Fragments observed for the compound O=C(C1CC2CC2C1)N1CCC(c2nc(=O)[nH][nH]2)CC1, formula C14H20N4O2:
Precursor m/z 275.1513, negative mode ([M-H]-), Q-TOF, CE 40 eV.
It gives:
strong (>30%): 167.0941
medium (5-30%): 124.0764 150.0667 275.1522
weak (<5%): 138.0668
Ion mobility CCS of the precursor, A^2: 174.0
